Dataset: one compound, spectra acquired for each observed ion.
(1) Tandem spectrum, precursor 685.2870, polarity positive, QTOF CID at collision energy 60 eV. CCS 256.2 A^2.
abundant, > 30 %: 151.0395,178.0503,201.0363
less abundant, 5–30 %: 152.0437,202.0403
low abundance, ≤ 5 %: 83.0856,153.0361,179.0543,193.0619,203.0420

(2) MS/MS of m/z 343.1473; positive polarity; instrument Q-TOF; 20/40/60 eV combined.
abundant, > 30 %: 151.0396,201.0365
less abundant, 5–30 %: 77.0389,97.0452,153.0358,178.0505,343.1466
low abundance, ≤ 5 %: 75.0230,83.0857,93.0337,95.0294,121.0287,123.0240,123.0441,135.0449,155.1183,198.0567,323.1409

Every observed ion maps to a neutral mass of 342.1399 from 685.2870 as [2M+H]+; 342.1400 from 343.1473 as [M+H]+.
Proposed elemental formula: C16H20F2N2O4. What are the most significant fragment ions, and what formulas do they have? from the [M+H]+ precursor, 201.0365 C9H7F2O3+, 121.0287 C7H5O2+, 93.0337 C6H5O+, 77.0389 C6H5+. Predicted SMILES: O=C(NCc1cc2c(cc1OC(F)F)OCO2)NC1CCCCC1.
